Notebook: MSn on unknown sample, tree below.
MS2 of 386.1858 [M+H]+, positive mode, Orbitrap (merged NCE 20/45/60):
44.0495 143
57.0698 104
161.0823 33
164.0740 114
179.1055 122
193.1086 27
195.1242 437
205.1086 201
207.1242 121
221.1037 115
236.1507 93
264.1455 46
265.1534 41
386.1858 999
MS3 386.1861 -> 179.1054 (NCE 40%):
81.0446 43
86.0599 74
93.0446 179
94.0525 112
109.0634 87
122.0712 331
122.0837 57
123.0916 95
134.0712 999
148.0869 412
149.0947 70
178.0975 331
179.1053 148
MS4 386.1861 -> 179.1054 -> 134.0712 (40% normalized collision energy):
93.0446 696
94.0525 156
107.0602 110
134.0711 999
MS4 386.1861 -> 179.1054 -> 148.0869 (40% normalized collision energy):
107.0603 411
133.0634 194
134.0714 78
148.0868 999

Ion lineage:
C16H28N5O4S+ -(C7H15N2O3S)-> C9H13N3O+ -(C2H5O)-> C7H8N3+
C16H28N5O4S+ -(C7H15N2O3S)-> C9H13N3O+ -(CH3O)-> C8H10N3+
{"formula": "C16H27N5O4S", "smiles": "CCCCS(=O)(=O)N(C)CC(=O)NCc1nccc(N2CCOCC2)n1"}
